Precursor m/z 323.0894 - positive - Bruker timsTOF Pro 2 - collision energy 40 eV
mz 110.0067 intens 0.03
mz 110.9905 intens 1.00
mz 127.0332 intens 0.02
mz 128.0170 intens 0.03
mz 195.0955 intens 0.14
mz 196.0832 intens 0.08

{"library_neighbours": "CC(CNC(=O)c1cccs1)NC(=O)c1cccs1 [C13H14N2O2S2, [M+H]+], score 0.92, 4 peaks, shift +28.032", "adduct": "[M+H]+", "neutral_mass": "322.0810", "formula": "C15H18N2O2S2", "fragments": "195.0955 C10H15N2S+; 110.9905 C5H3OS+; 110.0067 C5H4NS+", "smiles": "CC(C)C(CNC(=O)c1cccs1)NC(=O)c1cccs1"}
